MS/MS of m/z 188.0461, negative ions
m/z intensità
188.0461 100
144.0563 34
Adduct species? [M-H]-. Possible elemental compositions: C6H11ClF3N (+0.9 ppm), C9H7N3O2 (-2.4 ppm). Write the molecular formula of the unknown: C9H7N3O2. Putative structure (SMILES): O=C(O)c1ccc(-c2ncn[nH]2)cc1. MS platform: Orbitrap ID-X. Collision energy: 20% (normalized).
